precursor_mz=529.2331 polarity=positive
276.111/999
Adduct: [2M+Na]+
Formula: C15H15N3O
Fragments: 276.111 C15H15N3NaO+
Instrument: Bruker timsTOF Pro 2
Collision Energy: stepped 20/40 eV
Ccs: 222.4
